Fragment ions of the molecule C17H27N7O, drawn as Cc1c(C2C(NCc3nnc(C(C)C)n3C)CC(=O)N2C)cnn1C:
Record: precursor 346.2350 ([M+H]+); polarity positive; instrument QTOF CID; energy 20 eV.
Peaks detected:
{"mz": 126.1028, "i": 0.20}
{"mz": 138.1028, "i": 0.08}
{"mz": 155.1295, "i": 0.24}
{"mz": 192.1137, "i": 0.17}
{"mz": 219.1245, "i": 0.05}
{"mz": 221.1398, "i": 0.02}
{"mz": 250.1667, "i": 1.00}
{"mz": 315.1936, "i": 0.44}
{"mz": 346.2358, "i": 0.64}
Collision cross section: 185.3
